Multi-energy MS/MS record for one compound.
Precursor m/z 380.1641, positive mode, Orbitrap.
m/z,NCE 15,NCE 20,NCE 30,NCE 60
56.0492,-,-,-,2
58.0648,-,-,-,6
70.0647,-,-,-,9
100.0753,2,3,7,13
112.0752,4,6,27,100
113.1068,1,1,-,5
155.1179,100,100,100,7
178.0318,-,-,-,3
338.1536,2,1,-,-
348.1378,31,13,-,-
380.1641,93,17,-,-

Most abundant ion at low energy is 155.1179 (C8H15N2O+); at high energy it is 112.0752 (C6H10NO+).
1. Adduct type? [M+H]+
2. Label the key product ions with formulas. 348.1378 C17H22N3O3S+, 155.1179 C8H15N2O+, 112.0752 C6H10NO+, 100.0753 C5H10NO+
3. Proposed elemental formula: C18H25N3O4S
4. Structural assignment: COC(=O)c1c(NC(=O)CN2CCCN(C(C)=O)CC2)sc2c1CCC2
